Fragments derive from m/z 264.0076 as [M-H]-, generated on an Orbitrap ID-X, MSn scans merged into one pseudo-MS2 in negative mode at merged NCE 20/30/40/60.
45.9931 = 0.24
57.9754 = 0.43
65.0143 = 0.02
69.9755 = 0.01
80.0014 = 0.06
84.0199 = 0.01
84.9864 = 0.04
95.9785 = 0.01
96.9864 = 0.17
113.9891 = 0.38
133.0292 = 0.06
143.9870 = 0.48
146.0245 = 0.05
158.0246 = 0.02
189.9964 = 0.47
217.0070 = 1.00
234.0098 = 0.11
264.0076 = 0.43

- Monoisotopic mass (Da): 265.0157
- Which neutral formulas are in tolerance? C8H9FNO6P (-1.0 ppm), C11H8FN3S2 (+1.9 ppm), C13H4ClN5 (-2.4 ppm), C10H7N3O4S (-3.2 ppm), C10H10ClF2NOS (+3.4 ppm); 19 CHNOPSFCl formulas within 5 ppm
- So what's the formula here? C10H7N3O4S
- Candidate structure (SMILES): c1(O)ccccc1C(=O)Nc1ncc([N+](=O)[O-])s1
- Which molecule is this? Tizoxanide
